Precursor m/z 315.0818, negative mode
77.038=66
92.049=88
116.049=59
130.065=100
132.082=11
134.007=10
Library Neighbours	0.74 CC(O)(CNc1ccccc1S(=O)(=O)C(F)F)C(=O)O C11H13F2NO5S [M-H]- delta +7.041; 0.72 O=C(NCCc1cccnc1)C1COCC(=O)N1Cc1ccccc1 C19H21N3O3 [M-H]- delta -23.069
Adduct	[M-H]-
Formula	C16H16N2O3S
Precursor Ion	C16H15N2O3S-
Fragments	130.065 C9H8N-; 92.049 C6H6N-; 77.038 C6H5-
Groups	sulfone, urea, benzene ring
Smiles	c1cccc2c1S(=O)(=O)CCN(C(=O)Nc1ccccc1)C2
Name	1,1-dioxo-N-phenyl-2,3,4,5-tetrahydro-1lambda6,4-benzothiazepine-4-carboxamide
Instrument	Bruker timsTOF Pro 2
Collision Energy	60 eV
Ccs	180.6
